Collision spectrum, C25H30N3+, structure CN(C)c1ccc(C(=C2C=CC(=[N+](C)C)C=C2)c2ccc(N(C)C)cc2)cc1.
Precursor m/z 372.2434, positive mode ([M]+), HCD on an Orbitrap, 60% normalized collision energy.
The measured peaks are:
134.0960 <0.03> [C9H12N+]
235.1228 <0.03> [C16H15N2+]
236.1306 <0.04> [C16H16N2+]
251.1539 <0.11> [C17H19N2+]
284.1438 <0.02> [C21H18N+]
328.1932 <0.07> [C23H24N2+]
356.2119 <1.00> [C24H26N3+]
357.2195 <0.04> [C24H27N3+]
372.2432 <0.40> [C25H30N3+]
